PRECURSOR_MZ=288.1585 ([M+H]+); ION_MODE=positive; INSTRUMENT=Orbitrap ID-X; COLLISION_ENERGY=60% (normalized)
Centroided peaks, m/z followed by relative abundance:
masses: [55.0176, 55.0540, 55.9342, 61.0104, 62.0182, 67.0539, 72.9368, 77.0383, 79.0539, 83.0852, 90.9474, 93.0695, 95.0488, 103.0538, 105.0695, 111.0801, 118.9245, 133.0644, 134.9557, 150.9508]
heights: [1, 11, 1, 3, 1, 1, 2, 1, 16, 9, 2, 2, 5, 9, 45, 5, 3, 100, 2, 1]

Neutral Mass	287.1521
Precursor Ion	C17H22NO3+
Formula	C17H21NO3
Rdbe	8
Groups	amide; benzene ring
Smiles	O=C(NCc1cccc2c1OCC2)C12CCCC1OCC2
